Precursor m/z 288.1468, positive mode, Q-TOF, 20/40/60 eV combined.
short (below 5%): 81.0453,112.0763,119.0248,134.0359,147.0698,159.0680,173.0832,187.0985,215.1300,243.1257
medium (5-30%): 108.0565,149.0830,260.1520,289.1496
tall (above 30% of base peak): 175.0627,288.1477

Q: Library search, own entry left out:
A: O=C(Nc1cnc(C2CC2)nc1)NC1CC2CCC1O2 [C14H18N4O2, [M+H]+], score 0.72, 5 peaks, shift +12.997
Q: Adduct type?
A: [M+H]+
Q: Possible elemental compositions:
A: C14H17N5O2 (+4.5 ppm), C9H15F2N9 (-8.1 ppm), C11H18F5N3 (-8.9 ppm), C9H17F4N5O (+9.1 ppm), C11H23F2NO3S (+9.9 ppm); 20 CHNOPSFCl formulas within 10 ppm
Q: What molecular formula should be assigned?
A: C14H17N5O2
Q: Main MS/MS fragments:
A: 260.1520 C13H18N5O+; 243.1257 C13H15N4O+; 175.0627 C8H7N4O+; 173.0832 C9H9N4+; 159.0680 C8H7N4+; 149.0830 C7H9N4+
Q: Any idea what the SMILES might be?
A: Cc1nc2ccc(NC(=O)C3CCCCC(=O)N3)cn2n1
